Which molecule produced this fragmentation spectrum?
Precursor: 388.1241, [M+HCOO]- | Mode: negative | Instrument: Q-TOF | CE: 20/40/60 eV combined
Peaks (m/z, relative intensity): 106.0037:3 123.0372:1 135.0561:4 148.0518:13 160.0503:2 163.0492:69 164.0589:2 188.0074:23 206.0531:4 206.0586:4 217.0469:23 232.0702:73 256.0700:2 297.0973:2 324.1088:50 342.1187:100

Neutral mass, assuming [M+HCOO]-: 388.1241 - 44.9982 = 343.1259 Da.
For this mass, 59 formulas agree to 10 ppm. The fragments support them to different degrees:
C14H16F3N5O2 +0.8 ppm, 100%
C11H17N7O6 +5.4 ppm, 100%
C16H17N5O4 -6.3 ppm, 100%
The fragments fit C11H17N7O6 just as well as C14H16F3N5O2, but the true formula is C14H16F3N5O2 (+0.8 ppm, RDBE 8).
Main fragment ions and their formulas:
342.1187 C14H15F3N5O2-, loss of formic acid from the adduct (CH2O2)
324.1088 C14H13F3N5O-, loss of CH4O3
232.0702 C9H9F3N3O-, loss of C6H8N2O3
188.0074 C6HF3N3O-, loss of C9H16N2O3
163.0492 C6H6F3N2-, loss of C9H11N3O4
148.0518 C7H6N3O-, loss of C8H11F3N2O3
135.0561 C7H7N2O-, loss of C8H10F3N3O3
Confirmed: CCn1cc(C(=O)NC2CC(O)C2n2cccn2)c(C(F)(F)F)n1 (C14H16F3N5O2).
